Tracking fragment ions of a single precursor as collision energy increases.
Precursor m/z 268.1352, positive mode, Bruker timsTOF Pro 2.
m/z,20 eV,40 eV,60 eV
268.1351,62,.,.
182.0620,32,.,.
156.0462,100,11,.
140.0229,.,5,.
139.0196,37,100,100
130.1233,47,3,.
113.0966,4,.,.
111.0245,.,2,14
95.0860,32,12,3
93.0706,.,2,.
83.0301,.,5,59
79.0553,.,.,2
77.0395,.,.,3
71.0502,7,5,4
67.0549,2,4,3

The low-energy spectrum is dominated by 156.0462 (C7H7FNO2+), the high-energy spectrum by 139.0196 (C7H4FO2+).
ADDUCT	[M+H]+
FRAGMENTS	182.0620 C9H9FNO2+, 156.0462 C7H7FNO2+, 139.0196 C7H4FO2+, 130.1233 C7H16NO+, 111.0245 C6H4FO+, 95.0860 C7H11+, 83.0301 C5H4F+
FORMULA	C14H18FNO3
SMILES	CC(CC1CCCO1)NC(=O)c1c(O)cccc1F
